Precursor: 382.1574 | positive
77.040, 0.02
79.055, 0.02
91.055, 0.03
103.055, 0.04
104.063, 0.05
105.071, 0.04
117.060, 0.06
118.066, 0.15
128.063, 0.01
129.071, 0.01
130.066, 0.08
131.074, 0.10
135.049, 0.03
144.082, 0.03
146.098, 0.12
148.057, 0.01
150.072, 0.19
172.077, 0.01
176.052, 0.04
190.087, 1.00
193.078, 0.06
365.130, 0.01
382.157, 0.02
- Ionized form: [M+H]+
- Possible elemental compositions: C22H24NO3P (+2.0 ppm), C15H28ClN3O4S (+3.2 ppm), C21H20FN3O3 (+3.3 ppm), C11H24FN9OS2 (-7.4 ppm); 93 CHNOPSFCl formulas within 10 ppm
- Based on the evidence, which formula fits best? C21H20FN3O3
- Main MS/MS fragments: 193.078 C10H10FN2O+; 176.052 C10H7FNO+; 150.072 C9H9FN+
- What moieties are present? amide; carbamate; benzene ring; indole; aryl fluoride
- Deduced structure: Cc1c(F)ccc2[nH]c(C(=O)NC(C)c3cccc(N4CCOC4=O)c3)cc12
- Instrument: Bruker timsTOF Pro 2
- Which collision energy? 20/40/60 eV combined
- CCS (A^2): 190.8
